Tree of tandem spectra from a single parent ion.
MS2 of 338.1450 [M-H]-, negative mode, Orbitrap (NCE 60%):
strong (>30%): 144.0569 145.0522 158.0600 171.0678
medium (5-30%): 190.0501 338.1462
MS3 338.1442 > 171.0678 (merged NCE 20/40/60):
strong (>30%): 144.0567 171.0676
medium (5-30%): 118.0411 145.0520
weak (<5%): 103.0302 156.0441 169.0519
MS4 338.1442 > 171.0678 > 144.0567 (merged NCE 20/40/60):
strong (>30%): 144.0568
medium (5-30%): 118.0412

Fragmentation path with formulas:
C18H20N5S- -(C9H13NS)-> C9H7N4- -(CHN)-> C8H6N3-
1. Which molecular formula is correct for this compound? C18H21N5S
2. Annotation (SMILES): c1csc(C2CCN(CCNc3ncnc4cnccc34)CC2)c1
